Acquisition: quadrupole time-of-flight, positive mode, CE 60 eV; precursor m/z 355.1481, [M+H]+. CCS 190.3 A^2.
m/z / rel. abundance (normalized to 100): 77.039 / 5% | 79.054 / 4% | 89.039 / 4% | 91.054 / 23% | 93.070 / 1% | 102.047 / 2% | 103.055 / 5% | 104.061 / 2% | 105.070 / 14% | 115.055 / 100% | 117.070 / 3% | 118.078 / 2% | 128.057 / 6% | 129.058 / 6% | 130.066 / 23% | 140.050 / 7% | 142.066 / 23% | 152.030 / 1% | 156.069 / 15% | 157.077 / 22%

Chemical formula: C20H22N2O2S. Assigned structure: CCC(C)c1ccc(S(=O)(=O)NCc2nccc3ccccc23)cc1. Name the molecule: 4-(butan-2-yl)-N-[(isoquinolin-1-yl)methyl]benzene-1-sulfonamide.
